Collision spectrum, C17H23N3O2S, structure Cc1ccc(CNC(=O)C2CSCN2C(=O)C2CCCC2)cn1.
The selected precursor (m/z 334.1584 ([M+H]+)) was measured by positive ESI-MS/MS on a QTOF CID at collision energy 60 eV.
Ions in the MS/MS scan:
69.070(47), 77.039(14), 79.055(11), 88.022(28), 94.066(22), 106.066(78), 107.074(59), 108.081(31), 121.078(11), 123.093(100),
135.092(9), 149.072(76), 177.103(11)
